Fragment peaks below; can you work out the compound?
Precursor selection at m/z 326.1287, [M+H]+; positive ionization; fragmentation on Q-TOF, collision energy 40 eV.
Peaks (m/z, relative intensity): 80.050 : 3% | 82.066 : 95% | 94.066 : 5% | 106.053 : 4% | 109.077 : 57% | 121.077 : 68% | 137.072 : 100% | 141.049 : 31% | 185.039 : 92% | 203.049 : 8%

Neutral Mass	325.1209
Precursor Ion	C13H20N5O3S+
Fragments	185.039 C7H9N2O2S+; 141.049 C6H9N2S+; 121.077 C7H9N2+; 109.077 C6H9N2+; 106.053 C6H6N2+
Formula	C13H19N5O3S
Rdbe	7
Groups	aniline nitrogen; sulfonamide; imidazole
Smiles	CC(C)(C)c1nc(NS(=O)(=O)c2cn3c(n2)CCCC3)no1
